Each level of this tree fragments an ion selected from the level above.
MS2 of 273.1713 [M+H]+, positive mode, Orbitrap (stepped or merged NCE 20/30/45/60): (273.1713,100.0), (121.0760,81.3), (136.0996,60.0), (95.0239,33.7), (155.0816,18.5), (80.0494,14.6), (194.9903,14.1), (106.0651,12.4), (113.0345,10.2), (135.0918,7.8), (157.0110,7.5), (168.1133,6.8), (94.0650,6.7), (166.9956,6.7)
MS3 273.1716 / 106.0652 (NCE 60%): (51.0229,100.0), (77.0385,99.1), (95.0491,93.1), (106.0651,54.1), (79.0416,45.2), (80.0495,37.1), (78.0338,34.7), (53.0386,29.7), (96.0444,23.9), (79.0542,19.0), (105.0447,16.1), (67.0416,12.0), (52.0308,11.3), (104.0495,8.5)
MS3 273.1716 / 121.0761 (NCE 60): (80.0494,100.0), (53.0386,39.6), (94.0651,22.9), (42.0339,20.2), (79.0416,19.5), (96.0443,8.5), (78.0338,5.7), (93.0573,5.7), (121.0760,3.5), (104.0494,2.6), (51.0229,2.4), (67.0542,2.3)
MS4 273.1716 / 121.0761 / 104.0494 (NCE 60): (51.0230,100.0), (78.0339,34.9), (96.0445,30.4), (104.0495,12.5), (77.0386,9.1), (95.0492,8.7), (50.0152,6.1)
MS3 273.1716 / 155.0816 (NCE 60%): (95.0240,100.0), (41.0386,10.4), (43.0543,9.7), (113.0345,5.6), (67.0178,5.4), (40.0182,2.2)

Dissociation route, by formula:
C15H21N4O+, minus C8H13N3O gives C7H8N+
C15H21N4O+, minus C8H12N2O gives C7H9N2+, minus H3N gives C7H6N+
Proposed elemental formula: C15H20N4O
What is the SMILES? CC(c1ccncc1)N(C)C(=O)c1ccn(C(C)C)n1
